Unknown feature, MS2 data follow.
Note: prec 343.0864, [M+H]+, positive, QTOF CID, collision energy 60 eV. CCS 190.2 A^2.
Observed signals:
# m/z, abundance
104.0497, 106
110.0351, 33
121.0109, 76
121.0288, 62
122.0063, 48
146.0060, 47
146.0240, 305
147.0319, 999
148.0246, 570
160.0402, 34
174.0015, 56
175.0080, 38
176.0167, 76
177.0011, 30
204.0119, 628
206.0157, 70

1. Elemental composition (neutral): C16H14N4O3S
2. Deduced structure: CCn1cc(NC(=O)c2cnc(-c3ccc4c(c3)OCO4)s2)cn1
